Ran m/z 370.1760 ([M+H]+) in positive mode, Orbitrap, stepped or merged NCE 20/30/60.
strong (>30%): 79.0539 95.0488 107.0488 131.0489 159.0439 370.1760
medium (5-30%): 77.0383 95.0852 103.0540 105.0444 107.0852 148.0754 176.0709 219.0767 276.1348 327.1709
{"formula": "C20H23N3O4", "fragments": "159.0439 C10H7O2+, 131.0489 C9H7O+, 107.0488 C7H7O+, 95.0488 C6H7O+, 79.0539 C6H7+", "diagnostic_ions": "77.0383 = phenyl", "rdbe": "11", "smiles": "N#CC1(CCCN2C(=O)NC3(CCOc4ccccc43)C2=O)CCOCC1"}
